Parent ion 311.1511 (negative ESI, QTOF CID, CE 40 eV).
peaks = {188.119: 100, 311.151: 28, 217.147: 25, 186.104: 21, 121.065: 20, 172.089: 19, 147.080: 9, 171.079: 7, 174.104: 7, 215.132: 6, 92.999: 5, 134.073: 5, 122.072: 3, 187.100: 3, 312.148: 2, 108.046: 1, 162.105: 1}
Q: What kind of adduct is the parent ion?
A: [M-H]-
Q: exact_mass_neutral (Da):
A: 312.1586
Q: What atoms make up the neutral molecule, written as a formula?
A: C17H20N4O2
Q: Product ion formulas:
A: 217.147 C12H17N4-, 215.132 C12H15N4-, 188.119 C11H14N3-, 186.104 C11H12N3-, 174.104 C10H12N3-, 172.089 C10H10N3-, 121.065 C8H9O-, 92.999 C5HO2-
Q: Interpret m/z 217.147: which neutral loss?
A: C5H2O2
Q: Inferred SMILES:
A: O=C(c1ccco1)N1CC(c2nc(C3CC3)n[nH]2)C(C2CC2)C1
